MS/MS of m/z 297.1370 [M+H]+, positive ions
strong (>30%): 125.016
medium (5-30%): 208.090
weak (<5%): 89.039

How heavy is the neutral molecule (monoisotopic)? 296.1292
MolecularFormula: C15H21ClN2O2
Are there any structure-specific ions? 125.016 = chlorobenzyl
Number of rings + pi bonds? 6
What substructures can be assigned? carboxylic acid; tertiary amine; benzene ring; piperidine; aryl chloride
Candidate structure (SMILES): CN(CC(=O)O)C1CCN(Cc2ccccc2Cl)CC1
Instrument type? Bruker timsTOF Pro 2
CE: 40 eV
Collision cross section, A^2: 161.4
